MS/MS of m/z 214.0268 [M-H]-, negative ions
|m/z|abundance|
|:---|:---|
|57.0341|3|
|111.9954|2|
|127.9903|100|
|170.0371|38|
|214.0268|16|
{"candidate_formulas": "C7H12ClF2NS (-2.9 ppm), C8H10NO4P (-3.1 ppm), C9H10ClNO3 (-3.9 ppm); 7 CHNOPSFCl formulas within 5 ppm", "formula": "C9H10ClNO3", "precursor_ion": "C9H9ClNO3-", "neutral_losses": "CO2 (carbon dioxide) to 170.0371", "rdbe": "5", "groups": "carboxylic acid, pyridine, aryl chloride", "name": "5-Chloro-6-isopropoxynicotinic acid", "smiles": "CC(C)Oc1ncc(C(=O)O)cc1Cl", "instrument": "Orbitrap ID-X", "collision_energy": "NCE 20"}
